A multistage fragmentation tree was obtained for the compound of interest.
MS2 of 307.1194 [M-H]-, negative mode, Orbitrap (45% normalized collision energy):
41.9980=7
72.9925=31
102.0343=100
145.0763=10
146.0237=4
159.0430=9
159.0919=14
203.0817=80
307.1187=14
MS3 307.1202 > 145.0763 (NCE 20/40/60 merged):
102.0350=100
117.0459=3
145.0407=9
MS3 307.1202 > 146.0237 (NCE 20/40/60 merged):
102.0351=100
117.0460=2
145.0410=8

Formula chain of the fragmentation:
C17H15N4O2- -(C8H6N2O2)-> C9H9N2-
Deduce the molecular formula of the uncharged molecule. C17H16N4O2
Inferred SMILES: CN(C)c1cccc(C(=O)Nc2cc(-c3cccnc3)no2)c1
Proposed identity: 3-(DIMETHYLAMINO)-N-[3-(PYRIDIN-3-YL)-1,2-OXAZOL-5-YL]BENZAMIDE
